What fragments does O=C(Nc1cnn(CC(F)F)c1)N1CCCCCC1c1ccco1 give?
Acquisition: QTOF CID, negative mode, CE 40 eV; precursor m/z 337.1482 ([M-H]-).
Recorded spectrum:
(107.0862, 0.206) C8H11-
(136.1133, 0.036) C9H14N-
(162.0900, 0.033)
(164.1081, 1.000) C10H14NO-
CCS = 184.0
